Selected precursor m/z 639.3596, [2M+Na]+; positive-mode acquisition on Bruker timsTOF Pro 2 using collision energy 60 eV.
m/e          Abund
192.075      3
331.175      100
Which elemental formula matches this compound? C15H24N4O3
Fragment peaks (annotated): 331.175 C15H24N4NaO3+; 192.075 C7H11N3NaO2+
Rings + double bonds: 6
Deduced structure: COCCn1ccc(C(=O)NCC2CN(C3CC3)CCO2)n1
